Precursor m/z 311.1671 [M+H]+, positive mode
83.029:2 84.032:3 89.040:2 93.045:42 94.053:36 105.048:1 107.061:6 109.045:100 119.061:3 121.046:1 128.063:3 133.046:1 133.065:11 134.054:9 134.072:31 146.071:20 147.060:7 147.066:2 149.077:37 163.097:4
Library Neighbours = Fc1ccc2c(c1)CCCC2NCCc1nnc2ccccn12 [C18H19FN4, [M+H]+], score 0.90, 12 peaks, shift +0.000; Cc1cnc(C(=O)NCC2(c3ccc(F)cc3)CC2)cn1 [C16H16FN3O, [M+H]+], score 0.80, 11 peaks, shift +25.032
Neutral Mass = 310.1594
Candidate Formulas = C12H27ClN4OS (+1.3 ppm), C18H19FN4 (+1.4 ppm), C15H25F3OS (+6.5 ppm), C13H25F2N2O2P (-7.6 ppm); 28 CHNOPSFCl formulas within 10 ppm
Formula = C18H19FN4
Fragments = 149.077 C10H10F+; 134.072 C7H8N3+; 109.045 C7H6F+
Rdbe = 11
Smiles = Fc1ccc2c(c1)C(NCCc1nnc3ccccn13)CCC2
Name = 7-fluoro-N-(2-{[1,2,4]triazolo[4,3-a]pyridin-3-yl}ethyl)-1,2,3,4-tetrahydronaphthalen-1-amine
Instrument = Bruker timsTOF Pro 2
Collision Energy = 60 eV
Ccs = 237.7
